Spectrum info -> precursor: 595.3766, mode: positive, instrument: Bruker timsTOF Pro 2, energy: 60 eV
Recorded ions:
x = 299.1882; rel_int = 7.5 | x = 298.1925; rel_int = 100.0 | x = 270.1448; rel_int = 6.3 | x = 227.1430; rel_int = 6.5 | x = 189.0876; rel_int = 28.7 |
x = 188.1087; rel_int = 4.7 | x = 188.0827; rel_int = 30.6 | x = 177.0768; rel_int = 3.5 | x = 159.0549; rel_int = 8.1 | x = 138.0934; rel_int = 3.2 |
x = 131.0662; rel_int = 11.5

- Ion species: [2M+H]+
- Give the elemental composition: C18H23N3O
- Fragment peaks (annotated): 298.1925 C18H24N3O+; 188.0827 C10H10N3O+; 159.0549 C9H7N2O+
- Name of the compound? 1-methyl-7-[1-(propan-2-yl)-2-azaspiro[3.3]heptane-2-carbonyl]-1H-1,3-benzodiazole
- Please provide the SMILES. CC(C)C1N(C(=O)c2cccc3ncn(C)c23)CC12CCC2
